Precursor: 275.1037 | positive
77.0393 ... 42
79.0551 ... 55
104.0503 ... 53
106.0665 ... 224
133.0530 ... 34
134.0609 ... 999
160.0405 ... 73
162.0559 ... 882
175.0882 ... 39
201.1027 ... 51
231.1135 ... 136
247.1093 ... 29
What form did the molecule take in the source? [M+H]+. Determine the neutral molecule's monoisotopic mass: 274.0954. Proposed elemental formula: C14H14N2O4. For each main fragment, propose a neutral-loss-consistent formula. 162.0559 C9H8NO2+; 134.0609 C8H8NO+; 106.0665 C7H8N+. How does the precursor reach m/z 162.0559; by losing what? C5H7NO2. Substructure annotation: carboxylic acid; amide; pyridine; pyrrolidine; furan. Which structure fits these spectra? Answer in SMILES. Cc1ccc2oc(C(=O)N3CCCC3C(=O)O)cc2n1. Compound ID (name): (2R)-1-{5-methylfuro[3,2-b]pyridine-2-carbonyl}pyrrolidine-2-carboxylic acid. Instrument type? Bruker timsTOF Pro 2. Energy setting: 40 eV. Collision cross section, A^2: 163.4.
